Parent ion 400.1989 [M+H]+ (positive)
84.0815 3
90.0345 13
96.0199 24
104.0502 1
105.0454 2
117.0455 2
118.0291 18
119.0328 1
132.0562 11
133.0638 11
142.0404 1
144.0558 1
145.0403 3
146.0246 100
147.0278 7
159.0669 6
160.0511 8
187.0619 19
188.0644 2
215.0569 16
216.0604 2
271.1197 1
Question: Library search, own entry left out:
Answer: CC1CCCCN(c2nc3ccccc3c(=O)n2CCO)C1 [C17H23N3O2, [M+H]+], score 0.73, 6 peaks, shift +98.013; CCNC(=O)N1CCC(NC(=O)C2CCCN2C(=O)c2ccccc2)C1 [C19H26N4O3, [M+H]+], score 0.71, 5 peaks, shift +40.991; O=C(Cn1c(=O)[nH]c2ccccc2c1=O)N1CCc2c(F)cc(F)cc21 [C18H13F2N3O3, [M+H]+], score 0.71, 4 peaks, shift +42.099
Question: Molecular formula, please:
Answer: C20H25N5O4
Question: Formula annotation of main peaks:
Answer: 187.0619 C9H7N4O+, 146.0246 C8H4NO2+, 96.0199 C3H2N3O+
Question: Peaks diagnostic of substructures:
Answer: 84.0815 = tetrahydropyridinium (piperidine type)
Question: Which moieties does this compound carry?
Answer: carboxylic acid; amide; benzene ring; piperidine
Question: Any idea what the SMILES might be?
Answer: CC(C)(C)n1cnc(C(=O)Nc2cccc(C(=O)N3CCCCC3C(=O)O)c2)n1
Question: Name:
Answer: 1-[3-(1-tert-butyl-1H-1,2,4-triazole-3-amido)benzoyl]piperidine-2-carboxylic acid
Question: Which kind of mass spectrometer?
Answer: Bruker timsTOF Pro 2
Question: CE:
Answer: 60 eV
Question: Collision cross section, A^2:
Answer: 206.0
